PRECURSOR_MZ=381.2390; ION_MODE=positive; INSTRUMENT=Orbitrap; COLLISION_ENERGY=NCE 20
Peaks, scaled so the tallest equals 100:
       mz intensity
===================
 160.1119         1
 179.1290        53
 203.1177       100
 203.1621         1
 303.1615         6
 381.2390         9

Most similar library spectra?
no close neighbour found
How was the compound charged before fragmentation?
[M+H]+
Formulas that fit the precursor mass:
C17H33FN2O6 (-1.4 ppm), C16H28F4N6 (+1.5 ppm), C21H28N6O (-1.9 ppm), C18H34F2N2O2S (+2.2 ppm); 20 CHNOPSFCl formulas within 5 ppm
Molecular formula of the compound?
C21H28N6O
m/z 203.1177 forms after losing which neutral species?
C9H14N4
Structure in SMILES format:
Cc1nccc(N2CCN(C(=O)NC3CCCN(c4ccccc4)C3)CC2)n1
